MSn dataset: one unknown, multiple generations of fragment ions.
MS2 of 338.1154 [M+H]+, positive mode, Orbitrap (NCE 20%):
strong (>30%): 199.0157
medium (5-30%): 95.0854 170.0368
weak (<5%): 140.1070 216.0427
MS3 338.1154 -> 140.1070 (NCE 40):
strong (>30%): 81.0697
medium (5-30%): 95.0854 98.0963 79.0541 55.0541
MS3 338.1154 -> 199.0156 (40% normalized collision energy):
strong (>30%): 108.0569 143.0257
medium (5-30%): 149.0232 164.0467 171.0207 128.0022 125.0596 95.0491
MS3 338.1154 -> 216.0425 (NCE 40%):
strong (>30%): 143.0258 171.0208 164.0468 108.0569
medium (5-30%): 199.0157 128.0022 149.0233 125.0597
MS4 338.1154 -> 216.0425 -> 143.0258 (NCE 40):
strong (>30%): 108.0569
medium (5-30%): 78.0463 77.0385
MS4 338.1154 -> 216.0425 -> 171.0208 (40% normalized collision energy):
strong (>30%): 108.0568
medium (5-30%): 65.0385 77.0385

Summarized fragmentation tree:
C17H21ClNO4+ -(C9H7ClO3)-> C8H14NO+
C17H21ClNO4+ -(C8H13NO)-> C9H8ClO3+
C17H21ClNO4+ -(C8H10O)-> C9H11ClNO3+ -(C2H3NO2)-> C7H8ClO+
C17H21ClNO4+ -(C8H10O)-> C9H11ClNO3+ -(CH3NO)-> C8H8ClO2+
{"formula": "C17H20ClNO4", "smiles": "COc1ccc(C(NC(=O)CC2=CCCCC2)C(=O)O)cc1Cl"}
